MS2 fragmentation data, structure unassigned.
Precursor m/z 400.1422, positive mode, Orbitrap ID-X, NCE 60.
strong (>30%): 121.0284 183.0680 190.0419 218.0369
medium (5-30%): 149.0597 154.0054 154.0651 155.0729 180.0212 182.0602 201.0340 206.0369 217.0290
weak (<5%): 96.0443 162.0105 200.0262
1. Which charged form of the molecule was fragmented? [M+H]+
2. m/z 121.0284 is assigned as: C7H5O2+
3. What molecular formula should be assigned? C21H22ClN3O3
4. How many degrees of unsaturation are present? 12
5. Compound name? 8'-CHLORO-1-(4-ETHOXYBENZOYL)-3',4'-DIHYDRO-1'H-SPIRO[PIPERIDINE-4,2'-QUINAZOLIN]-4'-ONE
6. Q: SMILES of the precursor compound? c1cc(C(=O)N2CCC3(CC2)NC(=O)c2cccc(Cl)c2N3)ccc1OCC
